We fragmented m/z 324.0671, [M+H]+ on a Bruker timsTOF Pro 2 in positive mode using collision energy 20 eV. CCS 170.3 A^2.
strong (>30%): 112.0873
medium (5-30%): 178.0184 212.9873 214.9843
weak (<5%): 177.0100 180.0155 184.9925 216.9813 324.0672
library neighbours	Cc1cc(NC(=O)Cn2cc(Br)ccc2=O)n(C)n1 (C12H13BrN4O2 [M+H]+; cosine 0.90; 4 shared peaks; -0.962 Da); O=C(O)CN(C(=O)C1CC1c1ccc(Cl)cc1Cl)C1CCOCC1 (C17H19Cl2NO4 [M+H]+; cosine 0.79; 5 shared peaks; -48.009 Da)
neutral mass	323.0592
candidate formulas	C9H12F2N5O4P (+1.0 ppm), C15H15Cl2N3O (+1.9 ppm), C16H12F3NOS (+2.0 ppm); 83 CHNOPSFCl formulas within 10 ppm
formula	C15H15Cl2N3O
smiles	Cc1n[nH]c(NC(=O)C2CC2c2c(Cl)cccc2Cl)c1C
